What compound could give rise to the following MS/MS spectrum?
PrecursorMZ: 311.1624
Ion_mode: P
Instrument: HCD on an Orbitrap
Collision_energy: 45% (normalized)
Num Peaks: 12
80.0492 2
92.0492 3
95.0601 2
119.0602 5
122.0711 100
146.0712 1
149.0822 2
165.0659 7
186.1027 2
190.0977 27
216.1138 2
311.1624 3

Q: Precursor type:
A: [M+H]+
Q: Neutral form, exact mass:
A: 310.1542
Q: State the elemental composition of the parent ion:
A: C16H19N6O+
Q: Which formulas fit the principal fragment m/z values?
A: 190.0977 C10H12N3O+; 122.0711 C6H8N3+; 119.0602 C7H7N2+
Q: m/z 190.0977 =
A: C10H12N3O+
Q: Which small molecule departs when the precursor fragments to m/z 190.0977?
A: C6H7N3
Q: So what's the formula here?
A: C16H18N6O
Q: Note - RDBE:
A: 11
Q: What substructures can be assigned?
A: amide, aniline nitrogen, piperazine, pyrimidine
Q: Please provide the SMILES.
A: O=C(c1cc2c(nn1)CCC2)N1CCN(c2ncccn2)CC1
